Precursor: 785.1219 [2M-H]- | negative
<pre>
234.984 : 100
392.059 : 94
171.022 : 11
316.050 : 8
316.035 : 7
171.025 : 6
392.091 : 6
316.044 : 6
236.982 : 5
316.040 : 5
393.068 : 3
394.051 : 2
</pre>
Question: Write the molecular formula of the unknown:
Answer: C15H20ClNO7S
Question: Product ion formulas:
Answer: 392.059 C15H19ClNO7S-; 316.050 C12H14NO7S-; 171.022 C8H8ClO2-
Question: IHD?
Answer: 6
Question: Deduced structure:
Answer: c1c(OC)c(Cl)cc(S(=O)(=O)N2CCCC2(COC)C(=O)O)c1OC
Question: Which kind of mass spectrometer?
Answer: Bruker timsTOF Pro 2
Question: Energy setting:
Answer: 40 eV
Question: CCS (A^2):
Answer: 250.4
